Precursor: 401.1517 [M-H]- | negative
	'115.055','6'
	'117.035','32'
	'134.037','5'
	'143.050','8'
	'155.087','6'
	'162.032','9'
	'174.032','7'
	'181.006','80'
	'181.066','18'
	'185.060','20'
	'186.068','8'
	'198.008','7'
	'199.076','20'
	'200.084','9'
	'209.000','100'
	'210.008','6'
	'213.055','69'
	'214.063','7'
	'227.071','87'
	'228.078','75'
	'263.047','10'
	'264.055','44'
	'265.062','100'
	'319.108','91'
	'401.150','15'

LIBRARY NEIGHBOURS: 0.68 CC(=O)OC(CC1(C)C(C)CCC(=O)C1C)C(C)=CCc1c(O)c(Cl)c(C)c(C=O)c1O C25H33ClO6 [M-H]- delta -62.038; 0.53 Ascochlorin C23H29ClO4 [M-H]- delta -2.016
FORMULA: C23H27ClO4
FRAGMENTS: 319.108 C18H20ClO3-, 265.062 C14H14ClO3-, 227.071 C14H11O3-
INSTRUMENT: Orbitrap ID-X, MSn scans merged into one pseudo-MS2
COLLISION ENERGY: NCE 20/40/45/60 merged
